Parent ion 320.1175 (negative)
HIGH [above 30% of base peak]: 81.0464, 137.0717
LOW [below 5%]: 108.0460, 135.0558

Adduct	[M-H]-
Formula	C16H20ClN3O2
Smiles	n1(C)cc(CC(CO)CNC(=O)c2ccc(C)cc2Cl)cn1
Instrument	Bruker timsTOF Pro 2
Collision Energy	40 eV
Ccs	179.7
